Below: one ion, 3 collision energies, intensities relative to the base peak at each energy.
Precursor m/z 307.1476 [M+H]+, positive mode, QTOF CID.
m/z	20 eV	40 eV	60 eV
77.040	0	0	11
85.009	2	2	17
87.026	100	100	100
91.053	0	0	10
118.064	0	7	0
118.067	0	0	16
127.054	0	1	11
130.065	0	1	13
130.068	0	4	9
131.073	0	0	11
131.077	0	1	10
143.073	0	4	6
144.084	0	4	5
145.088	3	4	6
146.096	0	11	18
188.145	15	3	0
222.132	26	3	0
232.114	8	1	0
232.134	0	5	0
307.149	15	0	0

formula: C16H22N2O2S
smiles: CCCc1ccccc1NC(=O)C(=O)N(C)C1CCSC1
